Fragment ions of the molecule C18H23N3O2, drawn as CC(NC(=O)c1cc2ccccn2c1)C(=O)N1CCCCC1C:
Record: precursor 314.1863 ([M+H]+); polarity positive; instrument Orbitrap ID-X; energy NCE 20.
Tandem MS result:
* 100.112|100 "C6H14N+"
* 144.044|21 "C9H6NO+"
* 187.087|21 "C11H11N2O+"
* 215.082|25 "C12H11N2O2+"
